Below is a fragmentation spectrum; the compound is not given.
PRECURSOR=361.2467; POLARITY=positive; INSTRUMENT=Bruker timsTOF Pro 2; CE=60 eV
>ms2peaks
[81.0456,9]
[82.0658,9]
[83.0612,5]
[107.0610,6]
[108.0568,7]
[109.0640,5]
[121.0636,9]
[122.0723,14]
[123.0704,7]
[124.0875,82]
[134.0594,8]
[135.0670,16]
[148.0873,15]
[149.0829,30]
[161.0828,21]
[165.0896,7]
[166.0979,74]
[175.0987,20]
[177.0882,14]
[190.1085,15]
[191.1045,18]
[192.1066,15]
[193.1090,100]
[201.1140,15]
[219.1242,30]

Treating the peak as [M+H]+ leaves a neutral of 361.2467 - 1.0073 = 360.2394 Da.
19 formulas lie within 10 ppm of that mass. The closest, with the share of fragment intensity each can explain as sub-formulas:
C19H31F3N2O +1.6 ppm, 60%
C17H28N8O +2.3 ppm, 96%
C21H32N2O3 -5.2 ppm, 64%
In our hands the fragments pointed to C17H28N8O: +2.3 ppm, RDBE 8.
Interpretation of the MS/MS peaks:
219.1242 C11H15N4O+, loss of C6H14N4
193.1090 C9H13N4O+, loss of C8H16N4
166.0979 C8H12N3O+, loss of C9H17N5
149.0829 C7H9N4+, loss of C10H20N4O
124.0875 C6H10N3+, loss of C11H19N5O
Product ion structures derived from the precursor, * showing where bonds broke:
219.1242 *c1cc(N2CC(O)CC2CN(C)C)ncn1
166.0979 *c1cc(N2CC(O)CC2*)ncn1
124.0875 *CCNc1ccn(C)n1
ID: CN(C)CC1CC(O)CN1c1cc(NCCNc2ccn(C)n2)ncn1  FORMULA: C17H28N8O
